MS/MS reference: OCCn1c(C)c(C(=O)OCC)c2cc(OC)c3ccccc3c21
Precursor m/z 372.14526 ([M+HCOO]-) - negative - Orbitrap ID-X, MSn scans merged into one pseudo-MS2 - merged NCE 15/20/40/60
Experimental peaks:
large: m/z 44.99764 [CHO2-] 142.06627 304.10092
medium: m/z 143.05030
small: m/z 115.05550
